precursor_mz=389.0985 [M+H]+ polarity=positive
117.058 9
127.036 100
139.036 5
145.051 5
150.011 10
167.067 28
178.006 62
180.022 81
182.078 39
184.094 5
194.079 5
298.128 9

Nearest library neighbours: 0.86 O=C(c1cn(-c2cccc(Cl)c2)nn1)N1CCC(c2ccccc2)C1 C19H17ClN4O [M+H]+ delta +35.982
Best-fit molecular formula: C19H15ClF2N4O
Major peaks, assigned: 182.078 C10H10F2N+, 167.067 C10H9F2+, 127.036 C7H5F2+
Count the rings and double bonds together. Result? 13
Top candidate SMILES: O=C(c1cn(-c2cccc(Cl)c2)nn1)N1CCC(c2c(F)cccc2F)C1
Proposed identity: 1-(3-chlorophenyl)-4-[3-(2,6-difluorophenyl)pyrrolidine-1-carbonyl]-1H-1,2,3-triazole
Instrument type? Bruker timsTOF Pro 2
Which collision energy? 40 eV
CCS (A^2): 191.7
